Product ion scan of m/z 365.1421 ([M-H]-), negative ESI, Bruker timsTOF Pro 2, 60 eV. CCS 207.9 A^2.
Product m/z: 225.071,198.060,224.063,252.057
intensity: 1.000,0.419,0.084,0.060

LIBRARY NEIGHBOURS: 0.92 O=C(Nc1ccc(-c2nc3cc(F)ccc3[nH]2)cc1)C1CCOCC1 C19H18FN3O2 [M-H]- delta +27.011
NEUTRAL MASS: 366.1492
CANDIDATE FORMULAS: C20H19FN4O2 (+0.5 ppm), C12H20F6N4O2 (+0.9 ppm), C9H21F3N6O6 (+5.2 ppm); 83 CHNOPSFCl formulas within 10 ppm
FORMULA: C20H19FN4O2
FRAGMENTS: 224.063 C13H7FN3-
SMILES: c1cc(NC(=O)C2CCN(C)C(=O)C2)ccc1-c1nc2cc(F)ccc2[nH]1
